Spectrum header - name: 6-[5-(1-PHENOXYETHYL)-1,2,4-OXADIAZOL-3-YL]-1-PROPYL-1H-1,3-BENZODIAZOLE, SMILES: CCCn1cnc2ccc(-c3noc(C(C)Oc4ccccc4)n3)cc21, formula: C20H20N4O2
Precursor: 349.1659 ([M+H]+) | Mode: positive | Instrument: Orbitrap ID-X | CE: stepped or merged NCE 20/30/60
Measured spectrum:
strong (>30%): 186.102 255.124 [C14H15N4O+] 256.132 349.165 [C20H21N4O2+]
medium (5-30%): 144.056 213.077 [C11H9N4O+]
